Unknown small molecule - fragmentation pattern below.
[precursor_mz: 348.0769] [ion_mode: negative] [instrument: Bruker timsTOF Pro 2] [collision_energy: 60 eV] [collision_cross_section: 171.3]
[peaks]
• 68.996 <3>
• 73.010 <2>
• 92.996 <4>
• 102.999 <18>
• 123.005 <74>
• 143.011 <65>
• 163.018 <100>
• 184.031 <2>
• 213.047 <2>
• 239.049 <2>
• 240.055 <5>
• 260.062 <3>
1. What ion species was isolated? [M-H]-
2. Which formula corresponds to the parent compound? C17H11F4N3O
3. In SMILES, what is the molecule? c1(NC(=O)c2ccc(F)cc2C(F)(F)F)ccnn1-c1ccccc1
